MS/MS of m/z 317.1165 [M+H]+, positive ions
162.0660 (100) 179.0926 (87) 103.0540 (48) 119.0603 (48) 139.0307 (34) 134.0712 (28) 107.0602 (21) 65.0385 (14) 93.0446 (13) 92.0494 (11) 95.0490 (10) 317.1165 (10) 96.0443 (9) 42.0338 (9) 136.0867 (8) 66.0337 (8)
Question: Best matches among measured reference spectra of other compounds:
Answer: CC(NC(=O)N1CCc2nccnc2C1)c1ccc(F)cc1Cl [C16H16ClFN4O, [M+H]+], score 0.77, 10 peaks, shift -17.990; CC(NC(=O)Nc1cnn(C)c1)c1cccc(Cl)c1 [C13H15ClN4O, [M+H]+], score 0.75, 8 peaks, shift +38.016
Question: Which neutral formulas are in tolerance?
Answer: C16H17ClN4O (+0.4 ppm), C8H19Cl2FN8 (-0.5 ppm), C10H21FN2O6S (-3.8 ppm), C15H21ClO5 (+4.7 ppm); 28 CHNOPSFCl formulas within 5 ppm
Question: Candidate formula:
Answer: C16H17ClN4O
Question: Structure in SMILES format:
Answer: CC(NC(=O)N1CCc2nccnc2C1)c1cccc(Cl)c1
Question: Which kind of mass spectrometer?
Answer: Orbitrap ID-X, MSn scans merged into one pseudo-MS2
Question: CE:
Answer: NCE 15/20/40/60 merged
